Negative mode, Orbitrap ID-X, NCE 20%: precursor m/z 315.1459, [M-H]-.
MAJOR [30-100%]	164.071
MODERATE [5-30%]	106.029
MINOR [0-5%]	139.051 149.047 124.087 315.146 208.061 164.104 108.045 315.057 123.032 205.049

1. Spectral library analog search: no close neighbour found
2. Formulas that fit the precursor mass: C13H24ClF3N2O (+0.8 ppm), C16H20N4O3 (-1.2 ppm), C10H21N8O2P (+2.1 ppm), C15H24O7 (+3.1 ppm), C9H26ClN6O2P (-3.7 ppm); 20 CHNOPSFCl formulas within 5 ppm
3. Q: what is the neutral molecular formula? C16H20N4O3
4. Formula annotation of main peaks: 164.071 C9H10NO2-, 106.029 C6H4NO-
5. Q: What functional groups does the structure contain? urea; benzene ring; pyrazole
6. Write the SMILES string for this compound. CCc1nn(C)cc1NC(=O)Nc1ccc2c(c1)OC(C)(C)O2
